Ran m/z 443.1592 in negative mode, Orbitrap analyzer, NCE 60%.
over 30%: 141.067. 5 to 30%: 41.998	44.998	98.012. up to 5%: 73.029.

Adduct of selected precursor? [M+HCOO]-
Neutral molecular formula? C19H27ClN2O5
Compound: (S,S)-Valifenalate
Please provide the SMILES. COC(=O)CC(NC(=O)C(NC(=O)OC(C)C)C(C)C)c1ccc(Cl)cc1
